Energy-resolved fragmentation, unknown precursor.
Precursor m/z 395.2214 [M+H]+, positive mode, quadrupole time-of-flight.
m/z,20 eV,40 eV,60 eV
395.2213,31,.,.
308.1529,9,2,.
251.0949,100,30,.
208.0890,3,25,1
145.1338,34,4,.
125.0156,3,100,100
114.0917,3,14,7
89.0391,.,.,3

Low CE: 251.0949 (C13H16ClN2O+) most intense. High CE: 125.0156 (C7H6Cl+) most intense.
Identify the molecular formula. C20H31ClN4O2. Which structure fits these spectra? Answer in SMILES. CN(CCN1CCOCC1)C(=O)NC1CCN(Cc2ccc(Cl)cc2)CC1.
